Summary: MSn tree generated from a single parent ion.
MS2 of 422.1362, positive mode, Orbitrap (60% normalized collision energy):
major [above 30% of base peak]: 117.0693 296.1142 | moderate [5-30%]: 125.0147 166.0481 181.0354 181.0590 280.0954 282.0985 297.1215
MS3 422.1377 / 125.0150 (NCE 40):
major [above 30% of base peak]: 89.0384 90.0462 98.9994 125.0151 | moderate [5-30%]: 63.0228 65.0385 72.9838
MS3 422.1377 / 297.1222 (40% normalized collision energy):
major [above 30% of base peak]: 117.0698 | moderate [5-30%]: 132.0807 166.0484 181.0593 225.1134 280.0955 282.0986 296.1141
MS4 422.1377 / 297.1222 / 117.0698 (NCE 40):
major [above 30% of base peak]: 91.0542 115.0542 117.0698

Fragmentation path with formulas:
C22H21ClN5O2+, minus C15H15N5O2 gives C7H6Cl+
C22H21ClN5O2+, minus C7H6Cl gives C15H15N5O2+, minus C6H6N5O2 gives C9H9+
- PRECURSOR_TYPE: [M+H]+
- Chemical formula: C22H20ClN5O2
- Identify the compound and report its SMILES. Cn1c(=O)[nH]c(=O)c2c1nc(N1CCc3ccccc3C1)n2Cc1ccccc1Cl
